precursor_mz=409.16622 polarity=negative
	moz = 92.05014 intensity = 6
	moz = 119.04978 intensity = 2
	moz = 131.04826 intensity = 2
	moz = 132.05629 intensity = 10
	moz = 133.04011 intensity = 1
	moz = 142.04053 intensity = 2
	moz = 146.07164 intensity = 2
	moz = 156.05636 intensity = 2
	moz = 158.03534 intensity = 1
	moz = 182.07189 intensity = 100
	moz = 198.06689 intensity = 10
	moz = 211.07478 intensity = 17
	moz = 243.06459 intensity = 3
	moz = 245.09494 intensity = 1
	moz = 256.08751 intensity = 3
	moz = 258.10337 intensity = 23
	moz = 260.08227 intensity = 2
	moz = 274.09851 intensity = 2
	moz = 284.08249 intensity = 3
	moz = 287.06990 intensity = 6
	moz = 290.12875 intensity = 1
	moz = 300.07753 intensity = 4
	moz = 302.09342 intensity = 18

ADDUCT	[M-H]-
CANDIDATE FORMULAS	C22H26ClF3N2 (-0.4 ppm), C25H22N4O2 (-1.9 ppm), C22H31FO2S2 (-3.5 ppm), C21H31Cl2F3 (-4.9 ppm); 68 CHNOPSFCl formulas within 5 ppm
FORMULA	C25H22N4O2
FRAGMENTS	302.09342 C18H12N3O2-; 258.10337 C17H12N3-; 182.07189 C11H8N3-
RDBE	17
GROUPS	amide; methoxy; benzene ring; imidazole
SMILES	c1ccc2c(c1)nc1n2C(c2ccccc2OC)C(C(=O)Nc2ccccc2)=C(C)N1
INSTRUMENT	Orbitrap ID-X
COLLISION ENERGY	60% (normalized)
